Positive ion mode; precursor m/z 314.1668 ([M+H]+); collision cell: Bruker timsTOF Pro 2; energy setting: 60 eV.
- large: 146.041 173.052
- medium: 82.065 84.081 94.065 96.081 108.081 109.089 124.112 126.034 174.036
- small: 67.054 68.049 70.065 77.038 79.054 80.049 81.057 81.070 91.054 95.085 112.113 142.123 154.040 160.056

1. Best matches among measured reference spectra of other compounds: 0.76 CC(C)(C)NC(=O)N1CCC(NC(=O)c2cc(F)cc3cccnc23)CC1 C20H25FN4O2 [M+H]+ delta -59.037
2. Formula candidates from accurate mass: C18H20FN3O (+1.5 ppm), C14H29Cl2NO2 (+6.4 ppm), C14H26ClF2NO2 (-8.0 ppm); 27 CHNOPSFCl formulas within 10 ppm
3. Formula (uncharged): C18H20FN3O
4. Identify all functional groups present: amide, tertiary amine, benzene ring, pyridine, piperidine, aryl fluoride
5. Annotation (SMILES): CC1(NC(=O)c2cc(F)cc3cccnc23)CN2CCC1CC2
6. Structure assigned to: 6-fluoro-N-{3-methyl-1-azabicyclo[2.2.2]octan-3-yl}quinoline-8-carboxamide
